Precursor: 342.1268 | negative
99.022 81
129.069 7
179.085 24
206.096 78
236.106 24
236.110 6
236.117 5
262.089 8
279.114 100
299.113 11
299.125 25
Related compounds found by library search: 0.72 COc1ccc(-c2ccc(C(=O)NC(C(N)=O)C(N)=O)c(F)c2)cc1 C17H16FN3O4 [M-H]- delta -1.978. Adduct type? [M-H]-. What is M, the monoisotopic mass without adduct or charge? 343.1332. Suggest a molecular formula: C18H18FN3O3. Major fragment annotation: 279.114 C17H15N2O2-; 179.085 C14H11-. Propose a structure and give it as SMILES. Cc1ccc(-c2ccc(C(=O)NC(C(N)=O)C(N)=O)c(F)c2)cc1C. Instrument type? Bruker timsTOF Pro 2. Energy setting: stepped 20/40/60 eV. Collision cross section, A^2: 192.2.
